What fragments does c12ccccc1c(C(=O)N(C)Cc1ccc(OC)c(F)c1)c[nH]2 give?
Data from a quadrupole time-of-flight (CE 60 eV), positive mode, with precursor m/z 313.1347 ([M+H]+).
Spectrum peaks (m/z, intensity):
- big peaks (over 30%): 77.039 139.056
- mid-size peaks (5 to 30%): 91.055 96.038 105.034 109.045 124.033 144.045
- small peaks (up to 5%): 95.030 116.050
